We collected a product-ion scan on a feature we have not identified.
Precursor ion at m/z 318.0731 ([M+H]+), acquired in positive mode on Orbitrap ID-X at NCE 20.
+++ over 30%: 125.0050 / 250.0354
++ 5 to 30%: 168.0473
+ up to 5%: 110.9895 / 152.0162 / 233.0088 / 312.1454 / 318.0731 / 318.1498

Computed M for [M+H]+: 318.0731 - 1.0073 = 317.0658
Candidates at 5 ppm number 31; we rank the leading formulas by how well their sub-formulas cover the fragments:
C15H15N3OS2 +0.5 ppm, 99%
C12H13F2N3O3S +4.0 ppm, 99%
C9H14F3N3O4S +0.4 ppm, 98%
C12H16FN3O2S2 -3.1 ppm, 97%
Tied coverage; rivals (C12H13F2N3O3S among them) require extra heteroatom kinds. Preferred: C15H15N3OS2, +0.5 ppm, RDBE 10.
Major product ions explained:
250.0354 C12H12NOS2+, loss of C3H4N2
233.0088 C12H9OS2+, loss of C3H7N3
168.0473 C8H10NOS+, loss of C7H6N2S
125.0050 C6H5OS+, loss of C9H11N3S
Structural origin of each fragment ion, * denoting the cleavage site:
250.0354 *C(CNC(=O)c1cc(C)cs1)c1ccsc1
168.0473 *C(*)CNC(=O)c1cc(C)cs1
125.0050 *C(=O)c1cc(C)cs1
ID: Cc1csc(C(=O)NCC(c2ccsc2)n2cccn2)c1  FORMULA: C15H15N3OS2
